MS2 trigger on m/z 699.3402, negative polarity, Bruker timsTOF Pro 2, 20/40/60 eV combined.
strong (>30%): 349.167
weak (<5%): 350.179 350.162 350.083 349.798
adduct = [2M-H]-
formula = C20H22N4O2
fragments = 349.167 C20H21N4O2-
